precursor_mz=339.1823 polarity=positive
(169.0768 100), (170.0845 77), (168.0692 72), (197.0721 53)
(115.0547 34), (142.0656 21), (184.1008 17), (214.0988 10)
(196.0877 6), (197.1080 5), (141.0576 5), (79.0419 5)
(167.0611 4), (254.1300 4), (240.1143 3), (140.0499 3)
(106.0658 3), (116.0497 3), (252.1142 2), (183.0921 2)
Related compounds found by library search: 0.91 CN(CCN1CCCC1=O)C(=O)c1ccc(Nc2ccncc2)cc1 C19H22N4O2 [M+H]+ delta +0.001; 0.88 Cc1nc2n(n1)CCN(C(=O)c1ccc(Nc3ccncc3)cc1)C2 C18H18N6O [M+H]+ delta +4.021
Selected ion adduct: [M+H]+
What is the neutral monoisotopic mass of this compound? 338.1743
Neutral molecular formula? C19H22N4O2
Annotate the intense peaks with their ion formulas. 214.0988 C12H12N3O+; 197.0721 C12H9N2O+; 196.0877 C12H10N3+; 184.1008 C12H12N2+; 170.0845 C11H10N2+; 169.0768 C11H9N2+; 168.0692 C11H8N2+; 142.0656 C10H8N+
Connectivity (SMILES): O=C(NCCCN1CCCC1=O)c1ccc(Nc2ccncc2)cc1
Instrument: Bruker timsTOF Pro 2
Energy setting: 60 eV
Collision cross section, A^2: 196.5
